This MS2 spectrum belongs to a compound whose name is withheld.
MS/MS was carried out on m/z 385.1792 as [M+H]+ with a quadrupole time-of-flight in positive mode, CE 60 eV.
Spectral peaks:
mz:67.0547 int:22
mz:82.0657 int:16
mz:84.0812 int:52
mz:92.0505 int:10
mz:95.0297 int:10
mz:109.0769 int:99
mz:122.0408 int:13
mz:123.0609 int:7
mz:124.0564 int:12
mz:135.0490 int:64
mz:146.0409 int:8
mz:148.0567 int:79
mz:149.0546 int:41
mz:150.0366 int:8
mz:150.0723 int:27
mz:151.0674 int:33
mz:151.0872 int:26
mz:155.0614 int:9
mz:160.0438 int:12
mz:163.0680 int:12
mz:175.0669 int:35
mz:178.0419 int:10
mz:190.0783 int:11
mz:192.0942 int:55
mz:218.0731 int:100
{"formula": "C19H21FN6O2", "smiles": "Cc1nc(C2(NC(=O)Nc3cc(C)n(-c4cccc(F)c4)n3)CCCC2)no1"}
